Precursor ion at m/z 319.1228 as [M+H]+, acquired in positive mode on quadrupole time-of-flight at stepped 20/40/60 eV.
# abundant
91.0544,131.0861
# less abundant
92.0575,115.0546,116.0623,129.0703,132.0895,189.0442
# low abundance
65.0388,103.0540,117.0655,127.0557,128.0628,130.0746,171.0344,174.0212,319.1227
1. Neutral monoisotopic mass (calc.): 318.1150
2. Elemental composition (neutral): C15H18N4O2S
3. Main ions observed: 189.0442 C5H9N4O2S+, 131.0861 C10H11+, 129.0703 C10H9+, 116.0623 C9H8+, 115.0546 C9H7+, 91.0544 C7H7+
4. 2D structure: CS(=O)c1nncn1CC(=O)NC(c1ccccc1)C1CC1
